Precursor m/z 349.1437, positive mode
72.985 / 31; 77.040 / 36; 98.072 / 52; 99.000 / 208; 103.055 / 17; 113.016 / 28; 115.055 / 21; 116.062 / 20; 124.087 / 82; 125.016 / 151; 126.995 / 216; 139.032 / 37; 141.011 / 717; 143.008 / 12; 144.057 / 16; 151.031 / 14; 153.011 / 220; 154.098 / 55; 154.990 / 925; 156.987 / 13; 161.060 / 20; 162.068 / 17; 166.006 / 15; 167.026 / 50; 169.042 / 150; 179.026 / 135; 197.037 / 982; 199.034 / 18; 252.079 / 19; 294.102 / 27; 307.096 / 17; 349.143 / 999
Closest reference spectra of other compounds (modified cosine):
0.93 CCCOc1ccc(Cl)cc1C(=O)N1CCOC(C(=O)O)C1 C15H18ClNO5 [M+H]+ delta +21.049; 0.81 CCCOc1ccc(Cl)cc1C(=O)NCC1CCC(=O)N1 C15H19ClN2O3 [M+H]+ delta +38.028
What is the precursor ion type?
[M+H]+
State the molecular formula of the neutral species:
C17H21ClN4O2
Are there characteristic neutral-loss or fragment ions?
125.016 = chlorobenzyl
Please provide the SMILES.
CCCOc1ccc(Cl)cc1C(=O)N1CC(n2nc(C)nc2C)C1
MS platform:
Bruker timsTOF Pro 2
Collision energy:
stepped 20/40/60 eV
CCS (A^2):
191.1
